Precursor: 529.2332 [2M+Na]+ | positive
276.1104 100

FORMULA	C15H15N3O
FRAGMENTS	276.1104 C15H15N3NaO+
INSTRUMENT	Bruker timsTOF Pro 2
COLLISION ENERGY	20 eV
CCS	222.4
